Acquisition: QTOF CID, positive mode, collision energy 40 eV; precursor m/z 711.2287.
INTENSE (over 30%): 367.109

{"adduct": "[2M+Na]+", "neutral_mass": "344.1195", "formula": "C18H20N2O3S"}
